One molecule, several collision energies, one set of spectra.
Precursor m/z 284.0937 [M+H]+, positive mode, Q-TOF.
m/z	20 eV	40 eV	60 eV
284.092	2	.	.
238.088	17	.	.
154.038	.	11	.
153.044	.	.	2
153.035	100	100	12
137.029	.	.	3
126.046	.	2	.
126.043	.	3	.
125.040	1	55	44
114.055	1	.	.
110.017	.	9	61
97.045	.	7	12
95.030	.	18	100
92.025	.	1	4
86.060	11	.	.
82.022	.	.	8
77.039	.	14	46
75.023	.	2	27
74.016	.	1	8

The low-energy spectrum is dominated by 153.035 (C8H6FO2+), the high-energy spectrum by 95.030 (C6H4F+).
1. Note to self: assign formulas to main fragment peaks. 238.088 C12H13FNO3+, 153.035 C8H6FO2+, 125.040 C7H6FO+, 110.017 C6H3FO+, 97.045 C6H6F+, 95.030 C6H4F+, 86.060 C4H8NO+, 77.039 C6H5+
2. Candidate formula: C13H14FNO5
3. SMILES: COc1cc(C(=O)NC2CCOC2C(=O)O)ccc1F
